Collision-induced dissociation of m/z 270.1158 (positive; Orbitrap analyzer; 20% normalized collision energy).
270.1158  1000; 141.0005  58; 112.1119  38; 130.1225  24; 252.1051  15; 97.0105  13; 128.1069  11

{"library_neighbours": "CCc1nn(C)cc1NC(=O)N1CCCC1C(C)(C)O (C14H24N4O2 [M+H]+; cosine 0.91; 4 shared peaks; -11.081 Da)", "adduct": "[M+H]+", "formula": "C13H19NO3S", "rdbe": "5", "groups": "carboxylic acid, alcohol, tertiary amine, thiophene", "smiles": "O=C(O)c1sccc1CN1CCCCCC1CO"}
